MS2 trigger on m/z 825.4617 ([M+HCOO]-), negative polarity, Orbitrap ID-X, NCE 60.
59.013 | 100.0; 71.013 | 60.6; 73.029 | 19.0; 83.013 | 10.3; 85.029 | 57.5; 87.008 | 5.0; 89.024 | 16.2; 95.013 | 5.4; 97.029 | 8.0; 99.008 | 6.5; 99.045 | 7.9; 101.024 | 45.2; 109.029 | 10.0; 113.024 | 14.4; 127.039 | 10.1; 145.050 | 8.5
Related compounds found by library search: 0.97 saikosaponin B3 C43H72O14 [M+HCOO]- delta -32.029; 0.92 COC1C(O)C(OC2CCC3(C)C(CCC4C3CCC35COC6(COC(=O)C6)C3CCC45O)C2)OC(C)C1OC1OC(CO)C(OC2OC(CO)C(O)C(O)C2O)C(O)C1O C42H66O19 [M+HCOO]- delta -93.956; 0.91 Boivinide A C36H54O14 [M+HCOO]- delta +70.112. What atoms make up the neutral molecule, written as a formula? C42H68O13. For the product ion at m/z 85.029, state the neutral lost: C39H64O13. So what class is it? Prenol lipids. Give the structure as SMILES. CC1OC(OC2CCC3(C)C(CCC4(C)C3C=CC3=C5CC(C)(C)CCC5(CO)C(O)CC34C)C2(C)CO)C(O)C(OC2OC(CO)C(O)C(O)C2O)C1O. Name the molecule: saikosaponin B. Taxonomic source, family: Apiaceae.
